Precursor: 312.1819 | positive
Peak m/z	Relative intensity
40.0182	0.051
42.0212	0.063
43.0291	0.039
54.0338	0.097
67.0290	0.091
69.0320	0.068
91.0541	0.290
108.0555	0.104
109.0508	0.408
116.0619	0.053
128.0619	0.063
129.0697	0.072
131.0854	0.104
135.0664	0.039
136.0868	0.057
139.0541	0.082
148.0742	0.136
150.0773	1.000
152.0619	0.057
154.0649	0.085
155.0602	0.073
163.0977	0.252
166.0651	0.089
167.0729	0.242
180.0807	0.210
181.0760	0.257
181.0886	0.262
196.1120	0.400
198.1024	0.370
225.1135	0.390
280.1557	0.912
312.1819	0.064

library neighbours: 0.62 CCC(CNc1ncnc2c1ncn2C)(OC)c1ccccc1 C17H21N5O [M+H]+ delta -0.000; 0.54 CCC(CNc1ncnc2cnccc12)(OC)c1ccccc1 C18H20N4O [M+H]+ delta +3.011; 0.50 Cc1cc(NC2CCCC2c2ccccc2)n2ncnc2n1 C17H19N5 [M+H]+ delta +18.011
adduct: [M+H]+
neutral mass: 311.1746
candidate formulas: C17H21N5O (0.0 ppm), C9H23ClFN9 (-0.9 ppm), C9H25N7O3S (+2.1 ppm); 9 CHNOPSFCl formulas within 5 ppm
formula: C17H21N5O
fragments: 280.1557 C16H18N5+; 150.0773 C6H8N5+; 91.0541 C7H7+
neutral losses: CH4O (methanol) to 280.1557
smiles: CCC(CNc1cc(C)nc2ncnn12)(OC)c1ccccc1
instrument: Orbitrap ID-X, MSn scans merged into one pseudo-MS2
collision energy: merged NCE 20/30/40/60
